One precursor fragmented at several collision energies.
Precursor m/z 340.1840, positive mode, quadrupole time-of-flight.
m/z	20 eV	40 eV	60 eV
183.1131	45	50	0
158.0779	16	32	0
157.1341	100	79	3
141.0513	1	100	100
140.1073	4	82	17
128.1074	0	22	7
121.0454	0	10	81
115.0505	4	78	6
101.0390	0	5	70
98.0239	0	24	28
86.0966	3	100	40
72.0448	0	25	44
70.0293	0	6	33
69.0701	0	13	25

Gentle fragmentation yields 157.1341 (C8H17N2O+) as the main ion, while stronger fragmentation makes 141.0513 (C8H7F2+) the main ion.
Adduct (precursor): [M+H]+. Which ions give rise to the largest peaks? 183.1131 C9H15N2O2+; 158.0779 C8H10F2N+; 157.1341 C8H17N2O+; 141.0513 C8H7F2+; 140.1073 C8H14NO+; 128.1074 C7H14NO+; 121.0454 C8H6F+; 115.0505 C4H7N2O2+. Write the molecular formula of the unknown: C17H23F2N3O2. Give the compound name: N-cyclopentyl-3-({[2-(3,5-difluorophenyl)ethyl]carbamoyl}amino)propanamide. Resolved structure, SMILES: O=C(CCNC(=O)NCCc1cc(F)cc(F)c1)NC1CCCC1.
